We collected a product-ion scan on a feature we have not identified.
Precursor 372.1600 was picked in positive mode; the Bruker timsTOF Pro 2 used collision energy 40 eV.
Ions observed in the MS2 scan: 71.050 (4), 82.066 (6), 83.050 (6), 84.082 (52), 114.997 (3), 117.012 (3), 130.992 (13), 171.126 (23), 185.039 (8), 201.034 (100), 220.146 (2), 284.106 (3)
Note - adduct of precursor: [M+H]+. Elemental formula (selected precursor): C16H26N3O5S+. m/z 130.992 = C3H3N2O2S+. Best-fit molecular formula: C16H25N3O5S. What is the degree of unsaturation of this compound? 6. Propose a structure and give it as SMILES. O=S(=O)(c1cnn(C2CCOC2)c1)N1CC(C)(C)OC2(CCOC2)C1.
